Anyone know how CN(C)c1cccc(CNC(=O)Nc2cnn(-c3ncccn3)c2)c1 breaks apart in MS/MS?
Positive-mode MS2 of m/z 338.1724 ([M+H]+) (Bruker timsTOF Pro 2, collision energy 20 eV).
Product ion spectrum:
122.0966;3  134.0967;100  151.1232;3  162.0778;58  177.1026;15  188.0570;32  217.0840;3  295.1672;4  321.1469;4  338.1730;88
